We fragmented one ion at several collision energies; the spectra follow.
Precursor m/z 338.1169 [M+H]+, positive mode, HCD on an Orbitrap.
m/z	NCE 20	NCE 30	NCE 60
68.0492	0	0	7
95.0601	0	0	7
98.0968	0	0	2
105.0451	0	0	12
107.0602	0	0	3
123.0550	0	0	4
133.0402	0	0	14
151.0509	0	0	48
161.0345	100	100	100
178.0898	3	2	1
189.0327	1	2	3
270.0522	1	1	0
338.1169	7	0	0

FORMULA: C15H19N3O4S
SMILES: CS(=O)(=O)C1CCCN(C(=O)c2ccc3[nH]c(=O)[nH]c3c2)CC1
